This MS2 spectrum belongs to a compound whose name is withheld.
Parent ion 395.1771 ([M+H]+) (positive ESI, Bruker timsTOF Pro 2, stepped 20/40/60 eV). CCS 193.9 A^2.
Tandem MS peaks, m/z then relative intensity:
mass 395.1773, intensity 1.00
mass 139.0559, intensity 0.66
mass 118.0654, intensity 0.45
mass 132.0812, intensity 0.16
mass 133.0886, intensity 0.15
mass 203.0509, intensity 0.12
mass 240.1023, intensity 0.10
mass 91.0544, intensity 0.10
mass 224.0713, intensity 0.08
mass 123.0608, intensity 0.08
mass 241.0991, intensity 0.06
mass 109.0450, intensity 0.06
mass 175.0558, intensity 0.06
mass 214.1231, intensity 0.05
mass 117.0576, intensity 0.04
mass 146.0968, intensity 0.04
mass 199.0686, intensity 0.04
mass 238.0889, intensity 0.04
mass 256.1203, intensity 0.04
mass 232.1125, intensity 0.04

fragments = 203.0509 C12H8FO2+, 139.0559 C8H8FO+, 133.0886 C9H11N+, 132.0812 C9H10N+, 118.0654 C8H8N+
formula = C23H23FN2O3
name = N-{[4-fluoro-3-(hydroxymethyl)phenyl]methyl}-3-[(2-methyl-2,3-dihydro-1H-indol-1-yl)methyl]furan-2-carboxamide
smiles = CC1Cc2ccccc2N1Cc1ccoc1C(=O)NCc1ccc(F)c(CO)c1
